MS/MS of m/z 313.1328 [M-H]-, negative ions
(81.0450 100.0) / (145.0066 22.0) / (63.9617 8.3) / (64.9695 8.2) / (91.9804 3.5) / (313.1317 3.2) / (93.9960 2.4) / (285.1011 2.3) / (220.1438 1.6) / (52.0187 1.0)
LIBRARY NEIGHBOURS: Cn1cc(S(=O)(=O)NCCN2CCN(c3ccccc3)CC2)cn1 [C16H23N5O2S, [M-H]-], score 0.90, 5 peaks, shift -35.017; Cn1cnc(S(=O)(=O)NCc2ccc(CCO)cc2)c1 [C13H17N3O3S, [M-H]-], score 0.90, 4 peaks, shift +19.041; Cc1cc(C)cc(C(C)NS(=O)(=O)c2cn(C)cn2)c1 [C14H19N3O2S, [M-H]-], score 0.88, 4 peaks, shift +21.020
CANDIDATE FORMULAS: C15H23ClN2O3 (+1.1 ppm), C13H19FN4O4 (+3.3 ppm), C13H22N4O3S (-3.8 ppm), C9H18N10OS (+4.8 ppm); 21 CHNOPSFCl formulas within 5 ppm
FORMULA: C13H22N4O3S
FRAGMENTS: 145.0066 C4H5N2O2S-, 91.9804 CH2NO2S-, 81.0450 C4H5N2-, 64.9695 HO2S-, 63.9617 O2S-
RDBE: 5
SMILES: Cn1cc(S(=O)(=O)NCC2(N3CCOCC3)CCC2)cn1
INSTRUMENT: Orbitrap ID-X
COLLISION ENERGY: NCE 45
